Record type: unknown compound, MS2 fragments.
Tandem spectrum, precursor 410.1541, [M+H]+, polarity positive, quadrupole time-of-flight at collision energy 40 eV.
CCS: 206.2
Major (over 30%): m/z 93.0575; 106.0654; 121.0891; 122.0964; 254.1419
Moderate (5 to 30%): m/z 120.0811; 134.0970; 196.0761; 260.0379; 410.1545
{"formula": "C22H23N3O3S", "smiles": "n1ccc(C(C)(C)CNC(=O)c2ccc(S(=O)(=O)Nc3ccccc3)cc2)cc1"}
